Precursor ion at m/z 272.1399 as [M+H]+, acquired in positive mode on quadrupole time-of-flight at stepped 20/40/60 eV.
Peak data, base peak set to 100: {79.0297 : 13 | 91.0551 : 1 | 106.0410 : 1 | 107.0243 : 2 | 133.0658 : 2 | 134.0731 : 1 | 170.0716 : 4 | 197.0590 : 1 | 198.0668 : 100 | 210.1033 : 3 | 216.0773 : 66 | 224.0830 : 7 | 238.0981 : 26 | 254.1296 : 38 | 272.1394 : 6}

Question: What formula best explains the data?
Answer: C15H17N3O2
Question: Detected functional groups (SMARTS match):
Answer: amide; phenol; benzene ring
Question: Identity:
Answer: N-(5-tert-butyl-2-hydroxyphenyl)pyrazine-2-carboxamide
Question: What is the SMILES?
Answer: C(=O)(Nc1cc(C(C)(C)C)ccc1O)c1cnccn1
